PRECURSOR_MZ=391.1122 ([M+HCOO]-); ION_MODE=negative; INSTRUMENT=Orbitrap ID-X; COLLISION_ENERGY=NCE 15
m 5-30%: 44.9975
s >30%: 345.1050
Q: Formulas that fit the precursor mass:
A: C21H18N2OS (0.0 ppm), C16H21F2O4P (-1.6 ppm), C13H22N4O3S2 (+1.9 ppm), C18H16F2N2O3 (+3.2 ppm), C9H21F2N6O2PS (-3.6 ppm); 46 CHNOPSFCl formulas within 5 ppm
Q: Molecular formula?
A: C21H18N2OS
Q: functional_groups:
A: amide; benzene ring; indole; thiophene
Q: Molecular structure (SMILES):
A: O=C(NCC(c1ccccc1)c1c[nH]c2ccccc12)c1cccs1
